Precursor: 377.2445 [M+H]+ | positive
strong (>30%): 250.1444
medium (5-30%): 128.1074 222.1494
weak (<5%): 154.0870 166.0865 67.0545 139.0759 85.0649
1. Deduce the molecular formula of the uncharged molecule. C21H32N2O4
2. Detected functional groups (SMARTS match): amide; morpholine
3. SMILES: O=C(C1CCC(C(=O)N2CCOC3CCCC32)C1)N1CCOC2CCCC21
4. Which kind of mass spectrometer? Bruker timsTOF Pro 2
5. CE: 40 eV
6. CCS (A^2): 196.1
